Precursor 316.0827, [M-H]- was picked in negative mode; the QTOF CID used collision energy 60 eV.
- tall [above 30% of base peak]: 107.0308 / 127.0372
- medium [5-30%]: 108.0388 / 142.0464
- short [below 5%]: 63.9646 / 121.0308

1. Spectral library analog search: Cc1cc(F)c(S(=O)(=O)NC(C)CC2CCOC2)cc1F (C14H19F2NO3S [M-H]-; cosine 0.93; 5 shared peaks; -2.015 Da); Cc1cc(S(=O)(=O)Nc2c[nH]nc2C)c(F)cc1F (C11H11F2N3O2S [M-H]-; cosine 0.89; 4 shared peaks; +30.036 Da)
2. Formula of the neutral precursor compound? C14H17F2NO3S
3. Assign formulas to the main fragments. 127.0372 C7H5F2-; 107.0308 C7H4F-
4. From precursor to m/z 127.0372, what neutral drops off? C7H11NO3S
5. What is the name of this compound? 2,5-difluoro-4-methyl-N-({7-oxabicyclo[2.2.1]heptan-2-yl}methyl)benzene-1-sulfonamide
6. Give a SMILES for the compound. Cc1cc(F)c(S(=O)(=O)NCC2CC3CCC2O3)cc1F
